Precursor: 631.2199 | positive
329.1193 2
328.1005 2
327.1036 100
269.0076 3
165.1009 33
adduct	[2M+Na]+
formula	C12H15F3N4O2
instrument	Bruker timsTOF Pro 2
collision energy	60 eV
ccs	237.0
